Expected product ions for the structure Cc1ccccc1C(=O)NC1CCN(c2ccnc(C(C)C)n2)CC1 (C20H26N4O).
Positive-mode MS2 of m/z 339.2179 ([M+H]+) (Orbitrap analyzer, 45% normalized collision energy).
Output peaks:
119.049|100.0 [C8H7O+], 150.102|10.1 [C8H12N3+], 204.149|9.0 [C12H18N3+]
